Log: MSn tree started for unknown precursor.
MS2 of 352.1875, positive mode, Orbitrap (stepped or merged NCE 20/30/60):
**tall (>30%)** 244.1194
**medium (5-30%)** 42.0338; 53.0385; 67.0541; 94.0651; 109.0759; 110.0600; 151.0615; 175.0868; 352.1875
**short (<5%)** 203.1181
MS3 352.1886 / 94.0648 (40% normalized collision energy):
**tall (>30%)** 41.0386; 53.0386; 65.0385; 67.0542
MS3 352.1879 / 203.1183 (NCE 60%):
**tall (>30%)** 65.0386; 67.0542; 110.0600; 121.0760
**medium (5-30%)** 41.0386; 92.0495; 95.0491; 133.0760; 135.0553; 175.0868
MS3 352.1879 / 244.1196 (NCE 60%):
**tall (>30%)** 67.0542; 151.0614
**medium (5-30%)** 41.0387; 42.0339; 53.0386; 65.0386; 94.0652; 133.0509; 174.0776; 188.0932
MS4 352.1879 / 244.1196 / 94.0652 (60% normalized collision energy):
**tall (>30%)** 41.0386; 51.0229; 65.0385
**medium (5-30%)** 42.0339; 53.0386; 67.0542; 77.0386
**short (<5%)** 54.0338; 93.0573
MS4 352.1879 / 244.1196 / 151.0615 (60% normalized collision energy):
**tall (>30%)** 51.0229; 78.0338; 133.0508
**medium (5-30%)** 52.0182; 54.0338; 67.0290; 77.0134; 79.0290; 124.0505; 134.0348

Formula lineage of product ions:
C18H22N7O+, minus C12H14N6O gives C6H8N+
C18H22N7O+, minus C6H7N5 gives C12H15N2O+
C18H22N7O+, minus C6H8N2 gives C12H14N5O+, minus C6H6N4O gives C6H8N+
1. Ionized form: [M+H]+
2. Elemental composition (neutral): C18H21N7O
3. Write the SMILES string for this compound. n1cnc(N2CCCC(C(=O)Nc3ccc(C)cn3)C2)c2cnn(C)c12
